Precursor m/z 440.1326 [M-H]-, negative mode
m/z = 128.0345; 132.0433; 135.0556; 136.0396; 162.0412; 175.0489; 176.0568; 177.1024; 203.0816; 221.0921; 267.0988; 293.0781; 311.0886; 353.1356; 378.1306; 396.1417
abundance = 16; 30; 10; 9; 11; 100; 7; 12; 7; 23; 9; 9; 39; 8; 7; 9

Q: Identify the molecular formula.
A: C19H19N7O6
Q: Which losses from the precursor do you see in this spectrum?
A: CO2 (carbon dioxide) to 396.1417
Q: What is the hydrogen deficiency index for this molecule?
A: 14
Q: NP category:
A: Alkaloids / Pseudoalkaloids
Q: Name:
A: 2-((4-((2-Amino-4-Oxo-1H-Pteridin-6-Yl)Methylamino)Benzoyl)Amino)Pentanedioic Acid
Q: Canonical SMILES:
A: Nc1nc(=O)c2nc(CNc3ccc(C(=O)NC(CCC(=O)O)C(=O)O)cc3)cnc2[nH]1
Q: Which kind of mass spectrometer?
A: Orbitrap ID-X
Q: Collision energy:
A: NCE 45%
